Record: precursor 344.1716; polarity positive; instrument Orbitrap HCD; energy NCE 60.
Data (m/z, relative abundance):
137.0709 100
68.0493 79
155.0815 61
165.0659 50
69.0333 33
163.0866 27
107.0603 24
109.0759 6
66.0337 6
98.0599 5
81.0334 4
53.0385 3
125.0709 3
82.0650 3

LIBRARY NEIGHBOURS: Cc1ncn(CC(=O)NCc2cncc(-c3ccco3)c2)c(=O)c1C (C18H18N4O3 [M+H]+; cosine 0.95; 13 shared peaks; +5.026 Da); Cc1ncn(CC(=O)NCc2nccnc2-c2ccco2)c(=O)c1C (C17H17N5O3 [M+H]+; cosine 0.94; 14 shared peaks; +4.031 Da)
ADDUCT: [M+H]+
CANDIDATE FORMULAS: C13H26FNO8 (+0.2 ppm), C17H21N5O3 (-0.3 ppm), C17H24ClF2N3 (+4.8 ppm); 20 CHNOPSFCl formulas within 5 ppm
FORMULA: C17H21N5O3
FRAGMENTS: 165.0659 C8H9N2O2+, 163.0866 C9H11N2O+, 137.0709 C7H9N2O+, 109.0759 C6H9N2+, 107.0603 C6H7N2+, 69.0333 C4H5O+, 68.0493 C4H6N+, 66.0337 C4H4N+
GROUPS: amide, pyrimidine
SMILES: O=c1ccc(C2CC2)nn1CCNC(=O)Cn1cnc(C)c(C)c1=O
